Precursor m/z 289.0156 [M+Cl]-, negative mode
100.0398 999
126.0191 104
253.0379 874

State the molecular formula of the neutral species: C11H11ClN2O3
The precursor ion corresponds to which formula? C11H11Cl2N2O3-
Product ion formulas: 253.0379 C11H10ClN2O3-; 126.0191 C5H4NO3-; 100.0398 C4H6NO2-
Identify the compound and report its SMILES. O=C(Nc1ccc(Cl)cc1)NC1(C(=O)O)CC1
Which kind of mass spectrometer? Orbitrap ID-X
CE: NCE 15
